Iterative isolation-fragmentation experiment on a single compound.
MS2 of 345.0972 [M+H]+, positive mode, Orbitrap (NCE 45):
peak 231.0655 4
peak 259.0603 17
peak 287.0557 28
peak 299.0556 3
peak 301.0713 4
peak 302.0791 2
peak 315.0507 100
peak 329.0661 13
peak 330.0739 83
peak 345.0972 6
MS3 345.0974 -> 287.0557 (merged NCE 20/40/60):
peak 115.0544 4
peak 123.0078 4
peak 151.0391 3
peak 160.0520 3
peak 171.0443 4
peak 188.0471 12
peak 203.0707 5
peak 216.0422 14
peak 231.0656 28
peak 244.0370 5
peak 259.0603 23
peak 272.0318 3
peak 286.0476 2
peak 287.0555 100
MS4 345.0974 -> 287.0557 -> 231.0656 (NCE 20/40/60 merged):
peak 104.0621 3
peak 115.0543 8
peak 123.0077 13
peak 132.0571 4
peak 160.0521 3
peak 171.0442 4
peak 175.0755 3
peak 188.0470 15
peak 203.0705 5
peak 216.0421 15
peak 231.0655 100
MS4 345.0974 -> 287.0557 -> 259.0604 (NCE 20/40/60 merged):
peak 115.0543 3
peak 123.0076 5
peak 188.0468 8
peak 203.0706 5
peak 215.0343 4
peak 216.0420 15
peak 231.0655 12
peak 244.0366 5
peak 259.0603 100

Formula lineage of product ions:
C18H17O7+ -(C3H6O)-> C15H11O6+ -(C2O2)-> C13H11O4+
C18H17O7+ -(C3H6O)-> C15H11O6+ -(CO)-> C14H11O5+
- What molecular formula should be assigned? C18H16O7
- Predicted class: Flavonoids / O-methylated flavonoids
- Assign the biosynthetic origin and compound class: Shikimates and Phenylpropanoids; Flavonoids; Flavonols
- Output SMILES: COc1cc(O)c2c(=O)c(OC)c(-c3ccc(O)c(OC)c3)oc2c1
- Compound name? Pachypodol
- Detected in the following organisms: Pogostemon cablin, Physalis coztomatl, Melicope viticina and 29 more
